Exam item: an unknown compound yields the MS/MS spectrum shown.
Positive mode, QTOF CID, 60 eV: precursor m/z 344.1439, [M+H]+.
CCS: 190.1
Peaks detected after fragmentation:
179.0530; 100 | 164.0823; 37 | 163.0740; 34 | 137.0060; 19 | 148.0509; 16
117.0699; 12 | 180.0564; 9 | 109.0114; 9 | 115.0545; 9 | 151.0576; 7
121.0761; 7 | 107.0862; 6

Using [M+H]+, the arithmetic 344.1439 - 1.0073 gives 343.1366 Da for M.
Formula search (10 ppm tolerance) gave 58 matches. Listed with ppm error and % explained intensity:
C15H22FN3O3S +0.1 ppm, 96%
C18H21N3O2S +3.4 ppm, 100%
C13H22ClN7S +5.9 ppm, 96%
C15H25N3O2S2 -6.4 ppm, 96%
Preferred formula C18H21N3O2S -- +3.4 ppm, RDBE 10, strongest fragment support.
Product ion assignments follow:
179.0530 C10H11OS+, loss of C8H11N3O
164.0823 C8H10N3O+, loss of C10H12OS
151.0576 C9H11S+, loss of C9H11N3O2
148.0509 C7H6N3O+, loss of C11H16OS
137.0060 C7H5OS+, loss of C11H17N3O
121.0761 C7H9N2+, loss of C11H13NO2S
109.0114 C6H5S+, loss of C12H17N3O2
The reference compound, CC1CCc2sc(C(=O)N3CCc4nn(C)c(=O)cc4C3)cc2C1, has the formula C18H21N3O2S.
